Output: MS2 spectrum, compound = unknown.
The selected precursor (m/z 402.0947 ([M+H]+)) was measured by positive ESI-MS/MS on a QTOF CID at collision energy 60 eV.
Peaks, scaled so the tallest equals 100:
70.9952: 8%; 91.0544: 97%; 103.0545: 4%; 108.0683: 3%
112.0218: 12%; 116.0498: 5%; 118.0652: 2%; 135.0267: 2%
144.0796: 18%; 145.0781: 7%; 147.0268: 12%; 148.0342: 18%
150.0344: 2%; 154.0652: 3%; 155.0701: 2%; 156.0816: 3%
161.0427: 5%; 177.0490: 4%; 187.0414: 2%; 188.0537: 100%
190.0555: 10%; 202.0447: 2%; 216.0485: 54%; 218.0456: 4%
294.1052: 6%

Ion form [M+H]+; neutral M computed as 402.0947 - 1.0073 = 401.0874.
formula_candidates=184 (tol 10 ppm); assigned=C19H19N3O3S2; error=+1.6 ppm; rdbe=12
Assigned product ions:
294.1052 C17H16N3S+, loss of C2H4O3S
216.0485 C12H10NOS+, loss of C7H10N2O2S
188.0537 C11H10NS+, loss of C8H10N2O3S
112.0218 C5H6NS+, loss of C14H14N2O3S
91.0544 C7H7+, loss of C12H13N3O3S2; benzyl/tropylium
Putative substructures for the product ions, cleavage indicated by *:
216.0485 *C(=O)c1sc(Cc2ccccc2)nc1C
188.0537 *c1sc(Cc2ccccc2)nc1C
112.0218 *Cc1nc(C)c(*)s1
91.0544 *Cc1ccccc1
Verdict: 2-benzyl-N-(3-methanesulfonamidophenyl)-4-methyl-1,3-thiazole-5-carboxamide, formula C19H19N3O3S2, SMILES Cc1nc(Cc2ccccc2)sc1C(=O)Nc1cccc(NS(C)(=O)=O)c1.
